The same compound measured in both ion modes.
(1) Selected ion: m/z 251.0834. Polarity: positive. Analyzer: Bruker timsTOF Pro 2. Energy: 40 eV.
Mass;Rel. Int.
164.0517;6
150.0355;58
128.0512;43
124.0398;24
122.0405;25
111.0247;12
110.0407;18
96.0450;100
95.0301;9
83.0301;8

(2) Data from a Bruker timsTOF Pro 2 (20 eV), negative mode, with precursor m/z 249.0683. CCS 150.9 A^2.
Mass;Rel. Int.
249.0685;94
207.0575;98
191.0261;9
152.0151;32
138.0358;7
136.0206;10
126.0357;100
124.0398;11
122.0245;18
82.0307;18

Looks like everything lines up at 250.0761 from 251.0834 as [M+H]+, 250.0756 from 249.0683 as [M-H]- neutral.
- what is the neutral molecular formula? C12H11FN2O3
- Write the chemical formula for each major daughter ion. from the [M+H]+ precursor, 150.0355 C8H5FNO+; 128.0512 C6H7FNO+; 124.0398 C6H6NO2+; 122.0405 C7H5FN+; 110.0407 C6H5FN+
- Give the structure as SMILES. c1c(F)ccc(O)c1NC(=O)Cc1cc(C)on1
